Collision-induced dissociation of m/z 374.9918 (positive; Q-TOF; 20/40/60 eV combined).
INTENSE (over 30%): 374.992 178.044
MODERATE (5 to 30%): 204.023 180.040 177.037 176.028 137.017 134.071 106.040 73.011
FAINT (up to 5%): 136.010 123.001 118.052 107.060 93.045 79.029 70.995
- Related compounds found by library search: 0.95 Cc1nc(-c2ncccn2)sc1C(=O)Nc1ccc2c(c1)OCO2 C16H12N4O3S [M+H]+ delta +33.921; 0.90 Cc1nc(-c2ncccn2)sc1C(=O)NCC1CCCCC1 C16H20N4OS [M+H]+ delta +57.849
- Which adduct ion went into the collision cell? [M+H]+
- Monoisotopic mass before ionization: 373.9837
- What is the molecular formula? C15H11BrN4OS
- Elucidated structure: Cc1nc(-c2ncccn2)sc1C(=O)Nc1ccc(Br)cc1
- Structure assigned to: N-(4-bromophenyl)-4-methyl-2-(pyrimidin-2-yl)-1,3-thiazole-5-carboxamide
